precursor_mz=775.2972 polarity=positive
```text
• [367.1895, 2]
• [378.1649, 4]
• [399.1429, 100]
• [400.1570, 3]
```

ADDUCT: [2M+Na]+
NEUTRAL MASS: 376.1535
FORMULA: C21H20N4O3
INSTRUMENT: Bruker timsTOF Pro 2
COLLISION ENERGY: 40 eV
CCS: 280.3
